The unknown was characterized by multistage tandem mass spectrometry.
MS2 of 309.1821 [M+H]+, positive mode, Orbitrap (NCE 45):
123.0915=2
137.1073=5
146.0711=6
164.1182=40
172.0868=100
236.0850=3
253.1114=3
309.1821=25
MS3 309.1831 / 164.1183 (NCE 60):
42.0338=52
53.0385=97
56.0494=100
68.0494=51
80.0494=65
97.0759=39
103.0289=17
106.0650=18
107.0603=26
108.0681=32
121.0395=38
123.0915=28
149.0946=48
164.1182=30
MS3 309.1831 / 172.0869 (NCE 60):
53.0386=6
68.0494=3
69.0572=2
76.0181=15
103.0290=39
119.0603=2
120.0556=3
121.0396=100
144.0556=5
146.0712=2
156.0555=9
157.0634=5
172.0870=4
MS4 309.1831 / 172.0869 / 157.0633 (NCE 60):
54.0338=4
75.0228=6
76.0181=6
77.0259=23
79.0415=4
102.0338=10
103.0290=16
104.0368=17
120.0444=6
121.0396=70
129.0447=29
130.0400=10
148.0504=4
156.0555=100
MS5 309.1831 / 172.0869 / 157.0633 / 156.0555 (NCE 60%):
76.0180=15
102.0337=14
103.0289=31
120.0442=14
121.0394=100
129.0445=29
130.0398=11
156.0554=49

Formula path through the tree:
C17H21N6+, minus C8H7N3 gives C9H14N3+
C17H21N6+, minus C7H11N3 gives C10H10N3+, minus CH3 gives C9H7N3+, minus H gives C9H6N3+
Q: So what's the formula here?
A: C17H20N6
Q: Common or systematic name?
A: 2-[4-(6-ethyl-2-methylpyrimidin-4-yl)piperazin-1-yl]pyridine-4-carbonitrile
Q: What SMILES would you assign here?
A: c1c(CC)nc(C)nc1N1CCN(c2cc(C#N)ccn2)CC1
